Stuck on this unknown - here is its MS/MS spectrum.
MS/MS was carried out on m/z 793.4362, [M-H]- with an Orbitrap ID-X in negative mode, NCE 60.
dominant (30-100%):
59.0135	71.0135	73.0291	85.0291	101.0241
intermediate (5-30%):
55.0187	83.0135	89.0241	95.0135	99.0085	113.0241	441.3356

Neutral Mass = 794.4453
Diagnostic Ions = 113.0241 = hexuronic-acid or hexose ring fragment; 59.0135 = acetate or sugar cross-ring ion
Formula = C42H66O14
Np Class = Terpenoids; Triterpenoids; Ursane and Taraxastane triterpenoids
Groups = carboxylic acid, alcohol, glycoside
Smiles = CC1CCC2(C(=O)O)CCC3(C(=O)O)C(=CCC4C5(C)CCC(OC6OC(C)C(OC7OC(CO)C(O)C(O)C7O)C(O)C6O)C(C)(C)C5CCC43C)C2C1C
Main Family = Rubiaceae
